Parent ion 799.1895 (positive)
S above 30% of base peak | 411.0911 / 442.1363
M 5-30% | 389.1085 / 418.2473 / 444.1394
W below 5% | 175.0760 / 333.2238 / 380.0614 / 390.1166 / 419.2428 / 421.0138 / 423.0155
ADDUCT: [2M+Na]+
FORMULA: C18H17FN4O3S
SMILES: O=S(=O)(c1ccc(F)c(NC(=O)c2cnn(-c3ccccc3)c2)c1)N(C)C
INSTRUMENT: Bruker timsTOF Pro 2
COLLISION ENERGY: 40 eV
CCS: 270.3
